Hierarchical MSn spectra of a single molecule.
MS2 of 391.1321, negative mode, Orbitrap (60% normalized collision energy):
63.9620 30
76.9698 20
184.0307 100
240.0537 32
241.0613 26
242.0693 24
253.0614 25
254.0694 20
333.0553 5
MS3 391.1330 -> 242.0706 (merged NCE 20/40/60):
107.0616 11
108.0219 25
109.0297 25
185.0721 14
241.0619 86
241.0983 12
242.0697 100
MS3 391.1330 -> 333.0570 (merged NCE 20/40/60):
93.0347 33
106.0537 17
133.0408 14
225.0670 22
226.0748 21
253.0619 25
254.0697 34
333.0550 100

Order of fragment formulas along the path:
C19H23N2O5S- -(C4H10)-> C15H13N2O5S-
Q: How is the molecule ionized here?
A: [M-H]-
Q: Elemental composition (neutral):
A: C19H24N2O5S
Q: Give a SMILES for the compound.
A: CCCOc1ccc(C(=O)Nc2cccc(NS(C)(=O)=O)c2)cc1OCC
